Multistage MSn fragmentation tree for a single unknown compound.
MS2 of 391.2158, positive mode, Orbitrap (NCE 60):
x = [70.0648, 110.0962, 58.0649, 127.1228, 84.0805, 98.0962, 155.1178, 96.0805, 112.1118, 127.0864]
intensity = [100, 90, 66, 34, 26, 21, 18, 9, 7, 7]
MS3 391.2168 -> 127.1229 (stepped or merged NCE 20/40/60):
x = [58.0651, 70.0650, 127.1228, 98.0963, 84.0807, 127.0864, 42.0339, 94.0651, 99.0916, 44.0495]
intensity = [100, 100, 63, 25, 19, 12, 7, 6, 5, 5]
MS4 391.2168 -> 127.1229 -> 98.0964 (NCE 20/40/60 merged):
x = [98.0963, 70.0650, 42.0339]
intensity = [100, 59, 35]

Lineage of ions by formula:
C20H31N4O2S+ -(C13H16N2O2S)-> C7H15N2+ -(CH3N)-> C6H12N+
How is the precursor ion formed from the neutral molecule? [M+H]+
Molecular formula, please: C20H30N4O2S
Structure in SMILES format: O=C(NCC1CCCN(CC(=O)N2CCc3sccc3C2)C1)C1CCCN1
Compound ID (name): N-{[1-(2-oxo-2-{4H,5H,6H,7H-thieno[3,2-c]pyridin-5-yl}ethyl)piperidin-3-yl]methyl}pyrrolidine-2-carboxamide
